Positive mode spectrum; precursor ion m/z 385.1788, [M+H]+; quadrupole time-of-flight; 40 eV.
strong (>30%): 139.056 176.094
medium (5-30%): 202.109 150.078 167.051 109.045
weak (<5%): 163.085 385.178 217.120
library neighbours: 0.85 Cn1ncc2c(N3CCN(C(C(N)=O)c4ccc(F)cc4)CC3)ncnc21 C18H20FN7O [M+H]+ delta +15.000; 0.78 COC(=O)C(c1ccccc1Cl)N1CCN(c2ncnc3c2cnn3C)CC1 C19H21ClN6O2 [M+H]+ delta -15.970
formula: C19H21FN6O2
groups: ester, methoxy, tertiary amine, benzene ring, piperazine, pyrazole, pyrimidine
smiles: c12ncnc(N3CCN(C(C(=O)OC)c4ccc(F)cc4)CC3)c1cnn2C
